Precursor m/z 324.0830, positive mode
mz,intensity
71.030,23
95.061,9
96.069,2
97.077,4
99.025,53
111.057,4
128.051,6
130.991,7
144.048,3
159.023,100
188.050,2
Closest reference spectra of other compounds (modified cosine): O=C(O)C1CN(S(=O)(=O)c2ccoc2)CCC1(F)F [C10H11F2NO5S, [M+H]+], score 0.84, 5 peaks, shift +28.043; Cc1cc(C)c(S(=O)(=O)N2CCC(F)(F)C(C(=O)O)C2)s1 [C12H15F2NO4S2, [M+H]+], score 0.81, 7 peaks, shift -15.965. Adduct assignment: [M+H]+. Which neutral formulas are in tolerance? C11H15F2N3O4S (+1.8 ppm), C10H13N9S2 (+6.8 ppm), C13H13F4NO4 (-7.3 ppm), C17H13N3O2S (+8.9 ppm); 75 CHNOPSFCl formulas within 10 ppm. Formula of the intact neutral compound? C11H15F2N3O4S. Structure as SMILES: c1c(S(=O)(=O)N2CCC(F)(F)C(C(=O)O)C2)cnn1CC. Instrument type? Bruker timsTOF Pro 2. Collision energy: 40 eV. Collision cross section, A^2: 164.1.
